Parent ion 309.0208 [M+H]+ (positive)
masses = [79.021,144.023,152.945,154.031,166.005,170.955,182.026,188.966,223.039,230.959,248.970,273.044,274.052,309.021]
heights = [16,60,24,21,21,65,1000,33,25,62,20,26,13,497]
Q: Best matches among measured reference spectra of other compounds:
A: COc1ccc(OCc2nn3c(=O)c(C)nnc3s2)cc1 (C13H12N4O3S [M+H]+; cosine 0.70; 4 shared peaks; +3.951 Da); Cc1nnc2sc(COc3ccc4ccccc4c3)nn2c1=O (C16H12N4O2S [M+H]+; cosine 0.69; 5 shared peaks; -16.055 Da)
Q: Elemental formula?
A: C12H9ClN4O2S
Q: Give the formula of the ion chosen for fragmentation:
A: C12H10ClN4O2S+
Q: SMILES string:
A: Cc1nnc2sc(COc3ccccc3Cl)nn2c1=O
Q: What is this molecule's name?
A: 7-[(2-chlorophenoxy)methyl]-3-methyl-4H-[1,3,4]thiadiazolo[2,3-c][1,2,4]triazin-4-one
Q: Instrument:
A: Orbitrap ID-X
Q: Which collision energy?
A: NCE 20
